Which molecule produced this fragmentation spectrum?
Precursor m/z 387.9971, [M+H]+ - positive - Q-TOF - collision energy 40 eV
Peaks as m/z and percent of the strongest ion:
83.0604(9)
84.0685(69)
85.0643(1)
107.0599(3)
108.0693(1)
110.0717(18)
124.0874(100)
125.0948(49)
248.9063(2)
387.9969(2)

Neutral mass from [M+H]+: 387.9971 - 1.0073 = 386.9898 Da.
The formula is C13H14BrN3O4S (+2.5 ppm, RDBE 8).
How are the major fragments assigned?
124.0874 C6H10N3+, loss of C7H5BrO4S
110.0717 C5H8N3+, loss of C8H7BrO4S
107.0599 C6H7N2+, loss of C7H8BrNO4S
Assigned: 4-bromo-3-[(1,3,5-trimethyl-1H-pyrazol-4-yl)sulfamoyl]benzoic acid / C13H14BrN3O4S / Cc1nn(C)c(C)c1NS(=O)(=O)c1cc(C(=O)O)ccc1Br
